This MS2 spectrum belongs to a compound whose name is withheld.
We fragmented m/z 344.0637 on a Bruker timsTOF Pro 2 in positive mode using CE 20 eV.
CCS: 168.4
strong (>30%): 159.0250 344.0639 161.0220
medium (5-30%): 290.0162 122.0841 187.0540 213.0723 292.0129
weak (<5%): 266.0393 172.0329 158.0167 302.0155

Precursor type [M+H]+; M(neutral) = 344.0637 - 1.0073 = 343.0564 Da.
103 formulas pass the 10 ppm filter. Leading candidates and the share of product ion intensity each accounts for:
C15H13N5OS2 +0.8 ppm, 97%
C10H16F2N3O4PS -0.9 ppm, 99%
C12H14N3O7P -1.5 ppm, 97%
C14H15ClFN3O2S +2.0 ppm, 97%
C13H15FN3O3PS +2.5 ppm, 100%
The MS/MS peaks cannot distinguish C14H15ClFN3O2S from C13H15FN3O3PS. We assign C14H15ClFN3O2S (+2.0 ppm error, RDBE 8).
The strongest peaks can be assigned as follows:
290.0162 C10H10ClFN3O2S+, loss of C4H6
266.0393 C11H9FN3O2S+, loss of C3H7Cl
187.0540 C7H11N2O2S+, loss of C7H5ClFN
122.0841 C7H10N2+, loss of C7H6ClFNO2S
Possible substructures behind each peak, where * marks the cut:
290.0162 *n1nccc1S(=O)(=O)Nc1c(C)cc(F)cc1Cl
187.0540 *S(=O)(=O)c1ccnn1C1CCC1
122.0841 *c1ccnn1C1CCC1
Structure: Cc1cc(F)cc(Cl)c1NS(=O)(=O)c1ccnn1C1CCC1 (C14H15ClFN3O2S).
